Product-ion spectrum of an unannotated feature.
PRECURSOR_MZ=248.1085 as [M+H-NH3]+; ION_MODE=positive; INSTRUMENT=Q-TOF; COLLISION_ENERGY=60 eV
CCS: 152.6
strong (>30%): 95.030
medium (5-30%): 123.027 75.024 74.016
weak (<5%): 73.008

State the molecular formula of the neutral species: C14H17FN2O2
What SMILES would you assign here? NC(=O)CN(C(=O)c1ccc(F)cc1)C1CCCC1
